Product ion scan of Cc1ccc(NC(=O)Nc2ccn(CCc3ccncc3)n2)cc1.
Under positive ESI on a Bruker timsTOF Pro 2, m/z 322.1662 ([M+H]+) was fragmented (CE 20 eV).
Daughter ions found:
106.066,"999" (C7H8N+); 217.109,"409" (C11H13N4O+); 108.081,"129" (C7H10N+)
